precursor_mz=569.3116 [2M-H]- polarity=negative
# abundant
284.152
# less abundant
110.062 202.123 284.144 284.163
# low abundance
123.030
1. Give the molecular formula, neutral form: C15H19N5O
2. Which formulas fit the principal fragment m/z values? 284.152 C15H18N5O-; 202.123 C13H16NO-; 110.062 C6H8NO-
3. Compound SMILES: Cc1ccc(C2CCCN2C(=O)CCc2nn[nH]n2)cc1
4. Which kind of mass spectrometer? Bruker timsTOF Pro 2
5. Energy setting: stepped 20/40/60 eV
6. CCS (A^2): 235.8
